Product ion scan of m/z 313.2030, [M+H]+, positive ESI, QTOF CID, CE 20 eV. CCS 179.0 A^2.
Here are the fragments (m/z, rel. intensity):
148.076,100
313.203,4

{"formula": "C18H24N4O", "precursor_ion": "C18H25N4O+", "smiles": "CN(C)c1ccc(C(=O)N2CCC(Cc3ncc[nH]3)CC2)cc1"}
